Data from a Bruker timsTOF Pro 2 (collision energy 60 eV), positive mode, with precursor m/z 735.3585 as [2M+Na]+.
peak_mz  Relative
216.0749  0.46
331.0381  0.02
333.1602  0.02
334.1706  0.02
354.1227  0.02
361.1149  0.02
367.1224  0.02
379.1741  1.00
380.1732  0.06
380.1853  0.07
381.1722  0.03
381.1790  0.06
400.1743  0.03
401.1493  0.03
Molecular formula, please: C19H24N4O3. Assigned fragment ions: 379.1741 C19H24N4NaO3+, 216.0749 C9H11N3NaO2+. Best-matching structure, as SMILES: Cc1ccccc1CN(C)C(=O)C1CCC(C(=O)O)N1c1cnn(C)c1.
